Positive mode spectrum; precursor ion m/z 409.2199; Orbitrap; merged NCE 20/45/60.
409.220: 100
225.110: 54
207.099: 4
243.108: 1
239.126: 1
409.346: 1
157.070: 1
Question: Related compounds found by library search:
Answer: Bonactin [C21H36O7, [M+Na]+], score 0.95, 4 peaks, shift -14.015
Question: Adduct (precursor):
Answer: [M+Na]+
Question: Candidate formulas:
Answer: C20H34O7 (+0.6 ppm), C13H34N6O5S (-1.2 ppm), C19H37F3S2 (+4.7 ppm); 28 CHNOPSFCl formulas within 5 ppm
Question: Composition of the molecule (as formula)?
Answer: C20H34O7
Question: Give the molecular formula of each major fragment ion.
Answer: 225.110 C10H18NaO4+; 207.099 C10H16NaO3+
Question: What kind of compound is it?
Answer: Organic acids and derivatives > Carboxylic acids and derivatives > Dicarboxylic acids and derivatives
Question: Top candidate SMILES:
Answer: CC(O)CC1CCC(C(C)C(=O)OC(C)CC2CCC(C(C)C(=O)O)O2)O1
Question: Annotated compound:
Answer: 2-[5-[2-[2-[5-(2-hydroxypropyl)oxolan-2-yl]propanoyloxy]propyl]oxolan-2-yl]propanoic acid
